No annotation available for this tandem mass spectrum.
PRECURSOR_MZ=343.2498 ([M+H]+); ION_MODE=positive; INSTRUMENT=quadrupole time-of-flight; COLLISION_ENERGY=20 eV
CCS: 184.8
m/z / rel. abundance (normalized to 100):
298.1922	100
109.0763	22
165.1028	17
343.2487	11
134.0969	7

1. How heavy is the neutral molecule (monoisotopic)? 342.2420
2. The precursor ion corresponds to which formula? C20H31N4O+
3. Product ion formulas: 298.1922 C18H24N3O+; 165.1028 C9H13N2O+; 134.0969 C9H12N+; 109.0763 C6H9N2+
4. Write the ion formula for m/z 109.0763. C6H9N2+
5. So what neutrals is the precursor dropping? C2H7N (dimethylamine or ethylamine) to 298.1922
6. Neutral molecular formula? C20H30N4O
7. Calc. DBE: 8
8. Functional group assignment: amide; tertiary amine; benzene ring; pyrazole
9. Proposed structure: Cc1ccc(C(CNC(=O)C(C)Cc2c(C)n[nH]c2C)N(C)C)cc1
10. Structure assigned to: 3-(3,5-dimethyl-1H-pyrazol-4-yl)-N-[2-(dimethylamino)-2-(4-methylphenyl)ethyl]-2-methylpropanamide
